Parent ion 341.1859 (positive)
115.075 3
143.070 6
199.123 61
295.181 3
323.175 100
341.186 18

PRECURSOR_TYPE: [M+H]+
Assigned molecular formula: C20H24N2O3
Determine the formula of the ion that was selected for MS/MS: C20H25N2O3+
Annotate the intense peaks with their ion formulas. 323.175 C20H23N2O2+, 199.123 C13H15N2+, 143.070 C7H11O3+, 115.075 C6H11O2+
Propose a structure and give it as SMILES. CC(C)(CC(=O)O)CC(=O)Nc1cccc(CCc2ccncc2)c1
MS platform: Orbitrap ID-X
Collision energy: 30% (normalized)
